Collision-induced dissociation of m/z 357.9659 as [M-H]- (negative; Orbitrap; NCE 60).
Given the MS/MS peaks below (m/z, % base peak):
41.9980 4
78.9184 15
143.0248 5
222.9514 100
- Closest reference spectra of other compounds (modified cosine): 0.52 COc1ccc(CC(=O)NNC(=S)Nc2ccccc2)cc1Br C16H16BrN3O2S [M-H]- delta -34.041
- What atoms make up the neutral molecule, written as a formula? C15H10BrN3OS
- Elucidated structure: Brc1cccc(C(=O)Nc2nc(-c3ccccc3)ns2)c1
